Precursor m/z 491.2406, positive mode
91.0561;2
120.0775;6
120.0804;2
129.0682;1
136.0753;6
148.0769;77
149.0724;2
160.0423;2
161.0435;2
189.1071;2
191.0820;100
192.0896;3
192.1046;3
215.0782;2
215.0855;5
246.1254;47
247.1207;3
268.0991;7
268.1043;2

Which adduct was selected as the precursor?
[2M+H]+
Formula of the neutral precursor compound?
C13H15N3O2
Which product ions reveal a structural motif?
91.0561 = benzyl/tropylium
What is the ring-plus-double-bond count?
8
Structure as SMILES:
C#CCNC(=O)NCc1ccc(C(=O)NC)cc1
Known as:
N-methyl-4-({[(prop-2-yn-1-yl)carbamoyl]amino}methyl)benzamide
Which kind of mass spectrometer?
Bruker timsTOF Pro 2
Collision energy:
40 eV
Collision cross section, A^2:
207.6
